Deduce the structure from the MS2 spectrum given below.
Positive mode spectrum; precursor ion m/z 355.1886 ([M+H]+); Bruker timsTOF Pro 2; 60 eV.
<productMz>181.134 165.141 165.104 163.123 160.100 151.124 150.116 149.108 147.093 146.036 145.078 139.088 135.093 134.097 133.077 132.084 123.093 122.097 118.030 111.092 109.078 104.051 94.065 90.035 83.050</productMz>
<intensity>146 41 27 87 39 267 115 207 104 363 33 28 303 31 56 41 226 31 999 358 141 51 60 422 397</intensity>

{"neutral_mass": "354.1804", "precursor_ion": "C18H23N6O2+", "fragments": "146.036 C7H4N3O+; 118.030 C7H4NO+; 111.092 C6H11N2+; 90.035 C6H4N+; 83.050 C5H7O+", "formula": "C18H22N6O2", "rdbe": "11", "groups": "amide; benzene ring; pyrazole", "smiles": "c1(C(=O)NCC2CCOC2c2c(C)nn(C)c2C)ccc2[nH]nnc2c1"}
